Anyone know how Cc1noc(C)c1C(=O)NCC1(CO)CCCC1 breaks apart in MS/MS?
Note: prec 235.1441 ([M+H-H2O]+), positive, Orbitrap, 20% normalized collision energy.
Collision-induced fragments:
95.085 <21> <C7H11+>
124.039 <100> <C6H6NO2+>
141.066 <20> <C6H9N2O2+>
153.065 <5> <C7H9N2O2+>
235.144 <80> <C13H19N2O2+>
